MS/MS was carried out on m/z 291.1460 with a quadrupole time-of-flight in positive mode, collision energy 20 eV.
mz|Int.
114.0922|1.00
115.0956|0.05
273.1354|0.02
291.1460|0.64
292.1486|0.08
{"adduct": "[M+H]+", "neutral_mass": "290.1379", "formula": "C14H18N4O3", "smiles": "O=C(CN1CCCC1CO)Nc1ccc2[nH]c(=O)[nH]c2c1", "name": "2-[(2R)-2-(hydroxymethyl)pyrrolidin-1-yl]-N-(2-oxo-2,3-dihydro-1H-1,3-benzodiazol-5-yl)acetamide"}
